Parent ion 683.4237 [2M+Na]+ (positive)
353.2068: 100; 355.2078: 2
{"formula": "C17H26N6O", "fragments": "353.2068 C17H26N6NaO+", "instrument": "Bruker timsTOF Pro 2", "collision_energy": "40 eV", "ccs": "269.6"}
